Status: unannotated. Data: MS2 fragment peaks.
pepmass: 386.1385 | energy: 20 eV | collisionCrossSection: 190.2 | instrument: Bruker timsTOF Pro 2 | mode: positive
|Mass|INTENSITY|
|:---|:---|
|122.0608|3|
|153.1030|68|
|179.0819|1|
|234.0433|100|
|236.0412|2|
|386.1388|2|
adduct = [M+H]+
formula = C19H20ClN5O2
smiles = COc1cccc(CN(C)C(=O)Nc2nn(-c3ccccc3Cl)cc2C)n1
name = 3-[1-(2-chlorophenyl)-4-methyl-1H-pyrazol-3-yl]-1-[(6-methoxypyridin-2-yl)methyl]-1-methylurea
